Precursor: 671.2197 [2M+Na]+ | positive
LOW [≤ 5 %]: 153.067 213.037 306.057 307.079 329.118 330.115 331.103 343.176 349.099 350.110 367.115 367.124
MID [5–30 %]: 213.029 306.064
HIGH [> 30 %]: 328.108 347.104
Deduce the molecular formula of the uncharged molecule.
C15H20N2O4S
Label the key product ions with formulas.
347.104 C15H20N2NaO4S+
Proposed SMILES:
C=CCOc1ccccc1CNC(=O)NC1CCS(=O)(=O)C1
MS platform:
Bruker timsTOF Pro 2
Which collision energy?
stepped 20/40/60 eV
CCS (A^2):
247.0
